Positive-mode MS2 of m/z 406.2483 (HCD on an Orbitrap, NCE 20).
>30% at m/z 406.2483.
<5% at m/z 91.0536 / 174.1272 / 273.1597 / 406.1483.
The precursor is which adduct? [M+H]+. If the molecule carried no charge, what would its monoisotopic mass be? 405.2416. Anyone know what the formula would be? C25H31N3O2. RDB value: 12. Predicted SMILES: O=C(NC1CCN(Cc2ccccc2)CC1)C1CC(=O)N(CCc2ccccc2)C1. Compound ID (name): N-(1-BENZYLPIPERIDIN-4-YL)-5-OXO-1-(2-PHENYLETHYL)PYRROLIDINE-3-CARBOXAMIDE.
